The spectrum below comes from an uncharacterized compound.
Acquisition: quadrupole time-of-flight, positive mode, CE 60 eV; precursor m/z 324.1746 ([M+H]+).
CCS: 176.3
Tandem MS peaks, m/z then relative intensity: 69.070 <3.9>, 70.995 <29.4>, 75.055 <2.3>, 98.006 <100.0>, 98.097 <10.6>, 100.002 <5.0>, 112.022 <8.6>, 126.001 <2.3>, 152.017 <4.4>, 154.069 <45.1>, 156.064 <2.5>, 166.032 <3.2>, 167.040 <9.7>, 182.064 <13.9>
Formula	C16H25N3O2S
Groups	amide; thiazole
Smiles	c1sc(C(C)(C)C)nc1CC(=O)N(CC(N)=O)C1CCCC1
